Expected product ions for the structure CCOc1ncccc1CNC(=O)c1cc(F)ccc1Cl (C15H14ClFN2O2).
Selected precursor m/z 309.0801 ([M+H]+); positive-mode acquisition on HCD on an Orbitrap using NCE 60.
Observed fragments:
108.0439: 100 C6H6NO+
80.0490: 35 C5H6N+
156.9847: 10 C7H3ClFO+
96.0440: 6 C5H6NO+
53.0383: 3
